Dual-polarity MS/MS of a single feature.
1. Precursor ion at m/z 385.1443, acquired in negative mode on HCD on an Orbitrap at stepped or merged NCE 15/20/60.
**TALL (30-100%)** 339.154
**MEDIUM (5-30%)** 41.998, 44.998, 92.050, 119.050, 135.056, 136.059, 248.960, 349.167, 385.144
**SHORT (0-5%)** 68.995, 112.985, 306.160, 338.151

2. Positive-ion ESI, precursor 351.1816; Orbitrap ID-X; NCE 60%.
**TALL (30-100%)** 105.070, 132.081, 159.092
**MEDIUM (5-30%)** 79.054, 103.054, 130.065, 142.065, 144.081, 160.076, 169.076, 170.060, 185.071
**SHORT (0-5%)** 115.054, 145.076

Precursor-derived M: 350.1749 from 385.1443 as [M+Cl]-, 350.1743 from 351.1816 as [M+H]+.
Deduce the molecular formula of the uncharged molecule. C20H22N4O2. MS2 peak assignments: from the [M+H]+ precursor, 185.071 C11H9N2O+; 159.092 C10H11N2+; 132.081 C9H10N+; 130.065 C9H8N+; 105.070 C8H9+. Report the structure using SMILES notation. CC(NC(=O)C(Cc1c[nH]c2ccccc12)NC(N)=O)c1ccccc1.
